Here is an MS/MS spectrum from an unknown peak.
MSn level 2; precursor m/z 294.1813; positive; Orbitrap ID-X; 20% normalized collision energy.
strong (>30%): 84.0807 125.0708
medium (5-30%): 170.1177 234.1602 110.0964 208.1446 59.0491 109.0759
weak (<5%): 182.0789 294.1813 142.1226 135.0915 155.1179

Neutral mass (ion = [M+H]+): 294.1813 - 1.0073 = 293.1740 Da.
The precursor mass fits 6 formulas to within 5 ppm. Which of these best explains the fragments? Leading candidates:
C15H23N3O3 +0.3 ppm, 98%
C8H23N9OS -2.1 ppm, 72%
C9H24N7O2P +3.8 ppm, 97%
On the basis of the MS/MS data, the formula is C15H23N3O3 (+0.3 ppm; 6 rings and double bonds).
Sub-formulas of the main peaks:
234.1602 C13H20N3O+, loss of C2H4O2
170.1177 C9H16NO2+, loss of C6H8N2O
125.0708 C6H9N2O+, loss of C9H15NO2
110.0964 C7H12N+, loss of C8H12N2O3
84.0807 C5H10N+, loss of C10H14N2O3; tetrahydropyridinium (piperidine type)
Proposed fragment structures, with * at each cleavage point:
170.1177 *C1CCCCN1C(=O)C(C)OC
125.0708 *c1nnc(C2CCC2)o1
84.0807 *C1CCCCN1*
Match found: C15H23N3O3 / COC(C)C(=O)N1CCCCC1c1nnc(C2CCC2)o1
